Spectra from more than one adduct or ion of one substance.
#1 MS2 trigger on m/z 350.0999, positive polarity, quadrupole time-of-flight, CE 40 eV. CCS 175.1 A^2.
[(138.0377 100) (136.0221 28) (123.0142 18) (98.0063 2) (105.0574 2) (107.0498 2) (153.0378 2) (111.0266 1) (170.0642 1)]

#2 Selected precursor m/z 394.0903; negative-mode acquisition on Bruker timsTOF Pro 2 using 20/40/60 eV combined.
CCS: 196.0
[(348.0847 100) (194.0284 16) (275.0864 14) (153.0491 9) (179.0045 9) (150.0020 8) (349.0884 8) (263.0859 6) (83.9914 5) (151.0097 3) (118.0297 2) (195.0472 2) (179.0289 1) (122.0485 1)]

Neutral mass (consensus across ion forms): 349.0926 from 350.0999 as [M+H]+, 349.0921 from 394.0903 as [M+HCOO]-
{"formula": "C16H19N3O2S2", "fragments": "from the [M+HCOO]- precursor, 348.0847 C16H18N3O2S2-; 194.0284 C9H8NO2S-; 179.0045 C8H5NO2S-; 153.0491 C7H9N2S-; 150.0020 C7H4NOS-", "smiles": "C1CC1C(NC(=O)NCc1ccc(S(C)=O)cc1)c1nccs1"}
